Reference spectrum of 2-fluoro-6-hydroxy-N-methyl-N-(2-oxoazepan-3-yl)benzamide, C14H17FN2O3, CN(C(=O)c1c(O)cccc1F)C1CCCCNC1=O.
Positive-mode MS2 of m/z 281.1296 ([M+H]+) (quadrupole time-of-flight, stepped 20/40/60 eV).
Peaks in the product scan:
INTENSE [over 30%]: 143.1186, 84.0819. MODERATE [5 to 30%]: 139.0205, 98.0978. FAINT [up to 5%]: 115.1237, 83.0295.
